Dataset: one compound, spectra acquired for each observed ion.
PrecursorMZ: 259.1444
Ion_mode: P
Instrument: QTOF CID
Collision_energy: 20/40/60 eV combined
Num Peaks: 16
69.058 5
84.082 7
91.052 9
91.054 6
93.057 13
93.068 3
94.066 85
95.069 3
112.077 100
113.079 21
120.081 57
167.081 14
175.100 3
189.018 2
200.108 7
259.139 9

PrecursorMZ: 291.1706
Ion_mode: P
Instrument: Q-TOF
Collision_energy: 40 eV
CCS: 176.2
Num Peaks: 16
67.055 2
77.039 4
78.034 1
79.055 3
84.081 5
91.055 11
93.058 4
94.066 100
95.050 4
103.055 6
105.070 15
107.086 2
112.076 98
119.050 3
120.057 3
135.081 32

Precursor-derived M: 290.1633 from 259.1444 as [M+H-CH3OH]+; 290.1633 from 291.1706 as [M+H]+.
FORMULA: C16H22N2O3
FRAGMENTS: from the [M+H-CH3OH]+ precursor, 167.081 C8H11N2O2+, 120.081 C8H10N+, 112.077 C6H10NO+, 94.066 C6H8N+, 93.057 C6H7N+
SMILES: COCc1ccc(CNC(=O)C2CC3OCCC3N2)cc1
